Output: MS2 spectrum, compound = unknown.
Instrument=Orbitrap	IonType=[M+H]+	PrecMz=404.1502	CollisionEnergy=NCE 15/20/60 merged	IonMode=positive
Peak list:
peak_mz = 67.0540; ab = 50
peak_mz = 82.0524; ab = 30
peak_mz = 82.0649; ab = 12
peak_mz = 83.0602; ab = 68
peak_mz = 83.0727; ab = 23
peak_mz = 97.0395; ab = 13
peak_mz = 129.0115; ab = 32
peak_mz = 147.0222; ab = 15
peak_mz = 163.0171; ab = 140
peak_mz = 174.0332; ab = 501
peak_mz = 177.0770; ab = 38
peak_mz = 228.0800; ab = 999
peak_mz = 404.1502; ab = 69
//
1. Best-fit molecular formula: C17H21N7O3S
2. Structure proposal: Cn1cc(-c2cnc(OC3CCN(S(=O)(=O)c4nccn4C)CC3)nc2)cn1
